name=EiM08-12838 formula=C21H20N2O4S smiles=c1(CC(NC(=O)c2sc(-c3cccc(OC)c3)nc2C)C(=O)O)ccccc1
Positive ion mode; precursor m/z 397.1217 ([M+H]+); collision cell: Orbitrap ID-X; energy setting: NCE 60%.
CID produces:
151.021,100;
134.060,42;
232.043,32;
70.995,18;
204.048,17;
206.064,16;
191.040,14;
163.045,13;
205.056,11;
120.081,8;
72.003,4;
81.070,3
